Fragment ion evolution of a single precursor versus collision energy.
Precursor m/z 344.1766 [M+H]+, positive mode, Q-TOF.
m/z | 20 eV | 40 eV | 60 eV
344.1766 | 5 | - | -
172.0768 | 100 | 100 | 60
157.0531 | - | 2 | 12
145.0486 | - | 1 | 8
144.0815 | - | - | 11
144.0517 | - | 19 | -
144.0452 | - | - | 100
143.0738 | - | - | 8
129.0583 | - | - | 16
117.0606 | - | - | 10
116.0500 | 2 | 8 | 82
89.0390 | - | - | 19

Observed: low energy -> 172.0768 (C11H10NO+) base peak; high energy -> 144.0452 (C9H6NO+) base peak.
1. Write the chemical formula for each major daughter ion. 172.0768 C11H10NO+, 157.0531 C10H7NO+, 144.0815 C10H10N+, 144.0452 C9H6NO+, 129.0583 C9H7N+, 116.0500 C8H6N+, 89.0390 C7H5+
2. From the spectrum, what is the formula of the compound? C22H21N3O
3. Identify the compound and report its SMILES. CCn1cc(C(=O)N(Cc2ccc(C#N)cc2)C2CC2)c2ccccc21
